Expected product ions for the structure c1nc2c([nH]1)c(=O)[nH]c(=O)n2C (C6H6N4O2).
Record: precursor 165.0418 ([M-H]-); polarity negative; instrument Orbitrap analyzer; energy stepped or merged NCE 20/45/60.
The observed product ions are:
5-30%:
150.0180 [C5H2N4O2-]	122.0356	94.0407	79.0172	65.9981	41.9981 [CNO-]
30-100%:
165.0414 [C6H5N4O2-]
